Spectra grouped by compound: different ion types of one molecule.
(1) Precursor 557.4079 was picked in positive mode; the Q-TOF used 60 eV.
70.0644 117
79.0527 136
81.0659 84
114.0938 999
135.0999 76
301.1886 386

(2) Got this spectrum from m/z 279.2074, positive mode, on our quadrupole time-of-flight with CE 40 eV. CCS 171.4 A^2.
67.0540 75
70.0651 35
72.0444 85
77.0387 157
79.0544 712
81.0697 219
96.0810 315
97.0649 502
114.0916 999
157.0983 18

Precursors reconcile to 278.2003 from 557.4079 as [2M+H]+, 278.2001 from 279.2074 as [M+H]+.
Formula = C16H26N2O2
Fragments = from the [M+H]+ precursor, 114.0916 C6H12NO+; 97.0649 C6H9O+; 96.0810 C6H10N+; 81.0697 C6H9+; 79.0544 C6H7+
Smiles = O=C(NC1CCCC(C2CC2)C1)NC1CC2CCC1O2
